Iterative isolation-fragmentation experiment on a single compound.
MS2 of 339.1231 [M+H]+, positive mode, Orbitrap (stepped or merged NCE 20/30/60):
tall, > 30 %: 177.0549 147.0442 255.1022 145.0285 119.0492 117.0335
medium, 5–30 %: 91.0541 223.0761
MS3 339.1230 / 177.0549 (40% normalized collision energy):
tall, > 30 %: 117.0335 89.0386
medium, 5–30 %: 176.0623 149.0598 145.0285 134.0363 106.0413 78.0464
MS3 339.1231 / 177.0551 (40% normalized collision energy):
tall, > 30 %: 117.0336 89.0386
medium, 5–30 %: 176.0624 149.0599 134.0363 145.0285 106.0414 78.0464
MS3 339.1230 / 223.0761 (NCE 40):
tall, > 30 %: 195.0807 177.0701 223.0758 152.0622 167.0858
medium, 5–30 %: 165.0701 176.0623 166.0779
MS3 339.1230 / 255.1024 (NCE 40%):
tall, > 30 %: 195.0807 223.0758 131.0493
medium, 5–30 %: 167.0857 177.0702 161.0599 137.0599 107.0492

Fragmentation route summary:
C20H19O5+, minus C10H10O2 gives C10H9O3+
C20H19O5+, minus C10H10O2 gives C10H9O3+
Proposed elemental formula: C20H18O5. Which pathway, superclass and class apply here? Shikimates and Phenylpropanoids; Diarylheptanoids. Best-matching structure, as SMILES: COc1cc(C=CC(=O)CC(=O)C=Cc2ccc(O)cc2)ccc1O. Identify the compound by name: Demethoxycurcumin.
